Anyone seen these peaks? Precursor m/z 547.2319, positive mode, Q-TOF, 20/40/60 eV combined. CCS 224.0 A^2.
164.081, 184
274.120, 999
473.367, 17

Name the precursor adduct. [2M+H]+. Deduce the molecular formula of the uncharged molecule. C14H15N3O3. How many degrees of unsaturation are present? 9. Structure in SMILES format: CN1CC(c2noc(C3CC3c3ccco3)n2)CC1=O.
